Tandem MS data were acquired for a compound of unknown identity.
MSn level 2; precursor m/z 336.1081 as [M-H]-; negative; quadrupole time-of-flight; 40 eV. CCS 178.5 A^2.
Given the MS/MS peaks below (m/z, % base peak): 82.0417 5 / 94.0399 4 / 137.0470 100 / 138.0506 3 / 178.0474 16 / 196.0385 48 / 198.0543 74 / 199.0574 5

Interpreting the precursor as [M-H]- gives M = 336.1081 + 1.0073, i.e. 337.1154 Da.
Candidates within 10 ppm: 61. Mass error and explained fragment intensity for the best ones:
C10H20FN7OS2 -0.3 ppm, 100%
C10H20N5O6P +0.8 ppm, 100%
C15H14F3N5O +1.0 ppm, 100%
C12H15F4N5O2 -2.4 ppm, 100%
C13H19F3N3O2P -3.9 ppm, 100%
Fragments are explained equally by C15H14F3N5O and C10H20N5O6P; identified formula C15H14F3N5O (+1.0 ppm, RDBE 10).
Product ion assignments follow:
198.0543 C10H7F3N-, loss of C5H6N4O
196.0385 C10H5F3N-, loss of C5H8N4O
178.0474 C10H6F2N-, loss of C5H7FN4O
137.0470 C5H5N4O-, loss of C10H8F3N
94.0399 C4H4N3-, loss of C11H9F3N2O
Proposed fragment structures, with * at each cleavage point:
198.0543 *c1cc2cc(C(F)(F)F)ccc2n1C
196.0385 *c1cc2cc(C(F)(F)F)ccc2n1C
137.0470 *C(=O)NCCc1nnc[nH]1
94.0399 *CCc1nnc[nH]1
We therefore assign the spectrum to Cn1c(C(=O)NCCc2nnc[nH]2)cc2cc(C(F)(F)F)ccc21, a compound of formula C15H14F3N5O.
